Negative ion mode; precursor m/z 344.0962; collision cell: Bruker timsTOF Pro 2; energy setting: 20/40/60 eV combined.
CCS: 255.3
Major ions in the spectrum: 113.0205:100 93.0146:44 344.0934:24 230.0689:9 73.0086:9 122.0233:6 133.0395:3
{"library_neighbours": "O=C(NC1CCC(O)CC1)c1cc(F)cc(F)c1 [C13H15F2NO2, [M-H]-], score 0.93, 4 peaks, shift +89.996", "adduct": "[M-H]-", "neutral_mass": "345.1037", "formula": "C16H13F2N5O2", "rdbe": "12", "smiles": "COc1ccc(NC(=O)c2c(F)cccc2F)cc1-n1nnnc1C", "name": "2,6-difluoro-N-[4-methoxy-3-(5-methyl-1H-1,2,3,4-tetrazol-1-yl)phenyl]benzamide"}
